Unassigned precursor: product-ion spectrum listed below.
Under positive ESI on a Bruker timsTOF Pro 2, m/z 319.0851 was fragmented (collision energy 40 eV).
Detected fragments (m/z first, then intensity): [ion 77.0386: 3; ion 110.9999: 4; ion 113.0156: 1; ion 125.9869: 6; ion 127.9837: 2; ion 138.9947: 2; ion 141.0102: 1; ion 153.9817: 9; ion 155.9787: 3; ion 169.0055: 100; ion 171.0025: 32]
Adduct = [M+H]+
Formula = C16H15ClN2O3
Smiles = COc1cccc(Cl)c1C(=O)N1CC(C)Oc2ncccc21
